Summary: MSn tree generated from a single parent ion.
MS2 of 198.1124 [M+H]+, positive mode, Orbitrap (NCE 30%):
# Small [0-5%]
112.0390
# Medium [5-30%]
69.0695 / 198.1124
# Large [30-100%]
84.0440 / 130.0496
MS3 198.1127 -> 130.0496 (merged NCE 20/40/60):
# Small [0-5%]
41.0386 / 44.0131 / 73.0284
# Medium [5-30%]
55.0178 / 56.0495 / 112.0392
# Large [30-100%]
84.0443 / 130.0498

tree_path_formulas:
C10H16NO3+ -(C5H8)-> C5H8NO3+
MolecularFormula: C10H15NO3. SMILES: O=C(O)C1CC(=O)N(C2CCCC2)C1.
